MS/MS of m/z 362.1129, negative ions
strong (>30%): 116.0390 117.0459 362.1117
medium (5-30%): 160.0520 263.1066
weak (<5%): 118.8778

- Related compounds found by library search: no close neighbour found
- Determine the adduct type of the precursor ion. [M-H]-
- Mass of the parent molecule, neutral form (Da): 363.1195
- Formula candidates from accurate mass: C13H28ClFNO3PS (+0.5 ppm), C18H16F3N3O2 (+2.0 ppm), C11H13F4N9O (+6.2 ppm), C16H24F2NO2PS (-8.7 ppm), C14H21NO10 (+10.0 ppm); 100 CHNOPSFCl formulas within 10 ppm
- Empirical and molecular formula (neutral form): C18H16F3N3O2
- Fragmentation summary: 160.0520 C8H6N3O-; 117.0459 C7H5N2-
- Connectivity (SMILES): c1c(C(=O)NCc2ccc(COCC(F)(F)F)cc2)ccc2[nH]cnc12
- Library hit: N-({4-[(2,2,2-trifluoroethoxy)methyl]phenyl}methyl)-1H-1,3-benzodiazole-5-carboxamide
- Instrument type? Bruker timsTOF Pro 2
- CE: 40 eV
- Collision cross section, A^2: 199.1
